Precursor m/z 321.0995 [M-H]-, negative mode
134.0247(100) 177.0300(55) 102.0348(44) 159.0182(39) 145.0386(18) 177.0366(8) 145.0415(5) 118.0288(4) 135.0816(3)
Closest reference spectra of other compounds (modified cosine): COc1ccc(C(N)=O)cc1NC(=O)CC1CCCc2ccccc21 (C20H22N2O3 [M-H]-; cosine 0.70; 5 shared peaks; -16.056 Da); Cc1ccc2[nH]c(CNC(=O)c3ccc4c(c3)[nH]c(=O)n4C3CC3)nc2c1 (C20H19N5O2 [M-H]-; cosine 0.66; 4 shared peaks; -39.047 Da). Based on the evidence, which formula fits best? C17H14N4O3. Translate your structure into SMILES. c1(C(N)=O)ccc(NC(=O)c2cnc3ccccc3n2)c(OC)c1. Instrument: Bruker timsTOF Pro 2. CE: 60 eV. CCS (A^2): 179.5.
